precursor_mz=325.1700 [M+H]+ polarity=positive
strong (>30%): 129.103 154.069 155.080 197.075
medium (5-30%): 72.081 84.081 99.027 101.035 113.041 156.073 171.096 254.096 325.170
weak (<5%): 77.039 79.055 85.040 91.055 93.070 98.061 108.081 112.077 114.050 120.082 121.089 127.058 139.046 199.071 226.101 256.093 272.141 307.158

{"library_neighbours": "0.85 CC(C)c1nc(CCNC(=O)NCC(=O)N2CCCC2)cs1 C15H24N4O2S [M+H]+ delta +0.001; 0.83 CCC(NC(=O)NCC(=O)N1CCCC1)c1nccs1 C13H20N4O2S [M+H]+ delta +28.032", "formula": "C15H24N4O2S", "groups": "amide, urea, pyrrolidine, thiazole", "smiles": "CC(C)(C)c1csc(CNC(=O)NCC(=O)N2CCCC2)n1", "instrument": "Bruker timsTOF Pro 2", "collision_energy": "stepped 20/40/60 eV", "ccs": "180.0"}
